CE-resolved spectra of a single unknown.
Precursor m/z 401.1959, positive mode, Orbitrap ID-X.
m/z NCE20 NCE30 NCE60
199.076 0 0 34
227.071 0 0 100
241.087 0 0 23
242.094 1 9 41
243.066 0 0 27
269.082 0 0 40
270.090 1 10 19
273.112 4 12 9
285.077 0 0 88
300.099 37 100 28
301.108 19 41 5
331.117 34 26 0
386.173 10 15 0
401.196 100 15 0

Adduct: [M+H]+
Fragments: 386.173 C22H26O6+, 331.117 C18H19O6+, 301.108 C17H17O5+, 300.099 C17H16O5+, 285.077 C16H13O5+, 273.112 C16H17O4+, 270.090 C16H14O4+, 269.082 C16H13O4+
Formula: C23H28O6
Np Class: Shikimates and Phenylpropanoids; Lignans
Smiles: COc1cc2c(c(OC)c1OC)-c1c(cc3c(c1OC)OCO3)CC(C)C(C)C2
Main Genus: Schisandra
